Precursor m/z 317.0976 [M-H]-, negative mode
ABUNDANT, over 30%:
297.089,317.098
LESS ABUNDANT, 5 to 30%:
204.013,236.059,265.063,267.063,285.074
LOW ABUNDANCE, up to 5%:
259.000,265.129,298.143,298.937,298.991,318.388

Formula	C13H19FN2O4S
Neutral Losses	CH4O (methanol) to 285.074
Smiles	CNS(=O)(=O)c1ccc(N2CC(OC)CC2CO)c(F)c1
Name	3-fluoro-4-[(2S,4R)-2-(hydroxymethyl)-4-methoxypyrrolidin-1-yl]-N-methylbenzene-1-sulfonamide
Instrument	Bruker timsTOF Pro 2
Collision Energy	20 eV
Ccs	187.7
